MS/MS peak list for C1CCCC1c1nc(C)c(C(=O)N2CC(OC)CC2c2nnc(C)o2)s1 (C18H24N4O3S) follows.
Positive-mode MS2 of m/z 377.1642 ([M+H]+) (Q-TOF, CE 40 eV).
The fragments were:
166.0690|35
194.0642|100
237.0702|5
Ion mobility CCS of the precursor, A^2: 187.6
